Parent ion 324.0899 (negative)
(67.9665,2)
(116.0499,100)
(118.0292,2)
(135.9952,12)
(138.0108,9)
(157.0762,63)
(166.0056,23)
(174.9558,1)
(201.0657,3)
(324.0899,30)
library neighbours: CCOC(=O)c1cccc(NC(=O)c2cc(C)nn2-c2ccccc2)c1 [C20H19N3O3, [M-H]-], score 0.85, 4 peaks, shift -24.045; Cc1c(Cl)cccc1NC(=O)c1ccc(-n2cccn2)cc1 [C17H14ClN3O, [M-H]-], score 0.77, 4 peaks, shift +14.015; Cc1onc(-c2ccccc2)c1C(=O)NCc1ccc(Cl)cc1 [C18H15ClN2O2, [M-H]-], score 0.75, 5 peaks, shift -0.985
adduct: [M-H]-
formula: C18H16ClN3O
fragments: 166.0056 C8H5ClNO-, 157.0762 C10H9N2-, 116.0499 C8H6N-
groups: amide; benzene ring; pyrazole; aryl chloride
smiles: Cc1cc(C(=O)NCc2ccc(Cl)cc2)n(-c2ccccc2)n1
name: N-[(4-CHLOROPHENYL)METHYL]-3-METHYL-1-PHENYL-1H-PYRAZOLE-5-CARBOXAMIDE
instrument: Orbitrap ID-X
collision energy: 20% (normalized)
